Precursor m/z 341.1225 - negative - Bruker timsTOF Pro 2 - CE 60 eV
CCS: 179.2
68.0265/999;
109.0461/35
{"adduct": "[M-H]-", "formula": "C18H16F2N4O", "smiles": "O=C(Cn1cncn1)NC(Cc1cccc(F)c1)c1cccc(F)c1"}
